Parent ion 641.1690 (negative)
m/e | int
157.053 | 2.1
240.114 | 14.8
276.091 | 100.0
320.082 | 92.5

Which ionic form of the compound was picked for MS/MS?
[2M-H]-
What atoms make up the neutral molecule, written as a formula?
C15H16ClN3O3
Best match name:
2-chloro-5-(1-ethyl-3,5-dimethyl-1H-pyrazole-4-amido)benzoic acid
Which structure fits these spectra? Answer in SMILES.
CCn1nc(C)c(C(=O)Nc2ccc(Cl)c(C(=O)O)c2)c1C
MS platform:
Bruker timsTOF Pro 2
Collision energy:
40 eV
CCS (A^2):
245.8
